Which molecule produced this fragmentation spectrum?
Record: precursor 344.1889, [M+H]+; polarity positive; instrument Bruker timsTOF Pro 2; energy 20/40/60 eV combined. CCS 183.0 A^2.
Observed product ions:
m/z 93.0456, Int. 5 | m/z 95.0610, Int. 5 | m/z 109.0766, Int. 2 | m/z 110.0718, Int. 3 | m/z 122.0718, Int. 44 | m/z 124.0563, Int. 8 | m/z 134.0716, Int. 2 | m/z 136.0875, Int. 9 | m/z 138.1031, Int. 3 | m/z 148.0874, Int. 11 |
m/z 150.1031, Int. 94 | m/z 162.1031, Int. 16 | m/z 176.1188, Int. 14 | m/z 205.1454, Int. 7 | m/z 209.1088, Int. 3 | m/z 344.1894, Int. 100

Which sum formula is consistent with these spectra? C18H22FN5O
Which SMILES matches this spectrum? c1(N2CCCN(CC(=O)Nc3cccc(F)c3)CC2)ccc(C)nn1
